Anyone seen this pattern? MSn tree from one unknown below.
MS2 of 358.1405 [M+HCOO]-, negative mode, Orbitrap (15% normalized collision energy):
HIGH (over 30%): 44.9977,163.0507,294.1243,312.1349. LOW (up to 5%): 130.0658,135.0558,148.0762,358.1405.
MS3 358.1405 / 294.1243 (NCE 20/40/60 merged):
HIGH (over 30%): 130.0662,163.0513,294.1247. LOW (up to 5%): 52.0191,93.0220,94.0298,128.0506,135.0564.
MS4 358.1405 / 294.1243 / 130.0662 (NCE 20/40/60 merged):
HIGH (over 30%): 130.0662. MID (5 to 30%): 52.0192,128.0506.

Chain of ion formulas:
C18H20N3O5-, minus CH4O3 gives C17H16N3O2-, minus C8H8N2O2 gives C9H8N-
Suggest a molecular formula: C17H19N3O3
Molecular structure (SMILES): COc1cc(CNC(=O)NC2c3ccccc3CC2O)ccn1
